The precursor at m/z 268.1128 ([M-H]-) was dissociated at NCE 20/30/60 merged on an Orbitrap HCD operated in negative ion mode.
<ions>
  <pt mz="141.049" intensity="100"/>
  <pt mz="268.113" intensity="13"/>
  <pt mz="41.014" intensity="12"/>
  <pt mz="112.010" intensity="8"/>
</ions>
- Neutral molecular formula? C12H19N3O2S
- Give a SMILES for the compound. CCc1nc(NC(=O)NCC2CCCO2)sc1C
